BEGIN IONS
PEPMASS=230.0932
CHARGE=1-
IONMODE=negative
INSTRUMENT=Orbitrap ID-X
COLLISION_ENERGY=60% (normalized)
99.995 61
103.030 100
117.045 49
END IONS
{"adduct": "[M-H]-", "neutral_mass": "231.1008", "candidate_formulas": "C12H13N3O2 (-1.3 ppm), C9H17ClF3N (+1.4 ppm), C7H14ClN7 (+2.4 ppm), C7H13F4N3O (+4.3 ppm)", "formula": "C12H13N3O2", "fragments": "117.045 C7H5N2-", "groups": "carboxylic acid; pyridine; pyrazole", "smiles": "Cc1cnc2c(c1)c(C1CC1)nn2CC(=O)O"}
